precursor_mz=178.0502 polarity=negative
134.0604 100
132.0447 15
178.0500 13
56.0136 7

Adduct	[M-H]-
Neutral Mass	179.0582
Candidate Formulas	C4H10ClN5O (+0.5 ppm), C7H11F2NS (-3.1 ppm), C9H9NO3 (-4.3 ppm)
Formula	C9H9NO3
Np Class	Amino acids and Peptides; Small peptides; Aminoacids
Smiles	O=C(O)CNC(=O)c1ccccc1
Name	Hippuric acid
Instrument	Orbitrap ID-X
Collision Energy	30% (normalized)
